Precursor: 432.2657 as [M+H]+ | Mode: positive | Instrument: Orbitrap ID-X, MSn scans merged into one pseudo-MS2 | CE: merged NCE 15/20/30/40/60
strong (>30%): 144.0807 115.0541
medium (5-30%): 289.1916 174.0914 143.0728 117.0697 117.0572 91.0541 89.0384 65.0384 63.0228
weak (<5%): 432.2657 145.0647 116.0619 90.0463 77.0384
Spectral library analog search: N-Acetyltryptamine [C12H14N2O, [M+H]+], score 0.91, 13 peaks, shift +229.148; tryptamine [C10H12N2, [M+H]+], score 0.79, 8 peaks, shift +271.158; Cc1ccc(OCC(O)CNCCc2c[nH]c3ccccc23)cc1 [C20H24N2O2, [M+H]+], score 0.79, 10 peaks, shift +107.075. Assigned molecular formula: C27H33N3O2. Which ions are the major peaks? 144.0807 C10H10N+; 117.0697 C9H9+; 115.0541 C9H7+. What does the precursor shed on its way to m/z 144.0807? C17H24N2O2. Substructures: amide, lactam, benzene ring, indole. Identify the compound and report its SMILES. CC(C)CCNC(=O)C1(C)CCc2ccccc2C(=O)N1CCc1c[nH]c2ccccc12.
